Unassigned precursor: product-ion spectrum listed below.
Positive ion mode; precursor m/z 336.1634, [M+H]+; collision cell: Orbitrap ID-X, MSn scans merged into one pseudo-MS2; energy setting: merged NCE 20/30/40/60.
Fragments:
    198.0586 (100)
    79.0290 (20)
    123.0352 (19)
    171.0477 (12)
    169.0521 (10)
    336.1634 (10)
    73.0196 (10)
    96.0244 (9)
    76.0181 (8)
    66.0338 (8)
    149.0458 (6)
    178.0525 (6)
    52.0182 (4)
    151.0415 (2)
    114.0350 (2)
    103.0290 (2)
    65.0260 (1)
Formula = C16H19F2N5O
Smiles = FC(F)c1nnc2ccc(N3CC4(CCOCC4)C3C3CC3)nn12
